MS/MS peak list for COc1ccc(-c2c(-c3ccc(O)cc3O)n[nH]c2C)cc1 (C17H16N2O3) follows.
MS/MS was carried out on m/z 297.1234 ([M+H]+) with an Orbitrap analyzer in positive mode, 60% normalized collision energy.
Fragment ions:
94.0647 39
121.0644 33
131.0726 32
132.0441 30
134.0596 47
146.0597 38
147.0675 74
160.0753 48
173.0708 30
186.0912 35
197.0708 63
212.0944 100
227.1181 35
253.0967 35
